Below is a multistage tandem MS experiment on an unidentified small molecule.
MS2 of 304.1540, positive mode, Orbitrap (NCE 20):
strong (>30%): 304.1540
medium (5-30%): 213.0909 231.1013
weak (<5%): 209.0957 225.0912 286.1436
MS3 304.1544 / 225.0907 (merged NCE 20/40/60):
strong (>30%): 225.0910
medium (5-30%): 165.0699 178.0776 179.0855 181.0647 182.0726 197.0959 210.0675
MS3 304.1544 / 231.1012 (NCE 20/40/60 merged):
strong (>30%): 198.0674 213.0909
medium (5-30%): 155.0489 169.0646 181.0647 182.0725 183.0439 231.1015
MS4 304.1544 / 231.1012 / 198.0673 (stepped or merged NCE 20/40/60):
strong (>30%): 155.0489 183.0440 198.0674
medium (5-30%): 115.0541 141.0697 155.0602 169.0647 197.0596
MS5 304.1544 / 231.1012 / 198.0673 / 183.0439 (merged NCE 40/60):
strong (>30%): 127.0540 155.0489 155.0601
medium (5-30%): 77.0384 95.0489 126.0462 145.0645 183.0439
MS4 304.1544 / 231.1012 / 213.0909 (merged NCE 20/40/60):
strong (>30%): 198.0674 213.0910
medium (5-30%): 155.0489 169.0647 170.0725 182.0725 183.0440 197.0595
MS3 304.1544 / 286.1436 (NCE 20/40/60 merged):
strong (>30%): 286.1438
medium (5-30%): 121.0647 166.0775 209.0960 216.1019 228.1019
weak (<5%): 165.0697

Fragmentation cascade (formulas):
C17H22NO4+, minus C2H9NO2 gives C15H13O2+
C17H22NO4+, minus C3H7NO gives C14H15O3+, minus CH5O gives C13H10O2+, minus CH3 gives C12H7O2+
C17H22NO4+, minus C3H7NO gives C14H15O3+, minus H2O gives C14H13O2+
C17H22NO4+, minus H2O gives C17H20NO3+
1. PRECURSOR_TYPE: [M+H]+
2. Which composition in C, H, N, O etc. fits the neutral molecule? C17H21NO4
3. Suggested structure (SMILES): COc1ccc2c3c1OC1CC(O)C=CC31CC[N+](C)([O-])C2
4. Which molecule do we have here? Galanthamine N-Oxide
5. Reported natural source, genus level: Lycoris
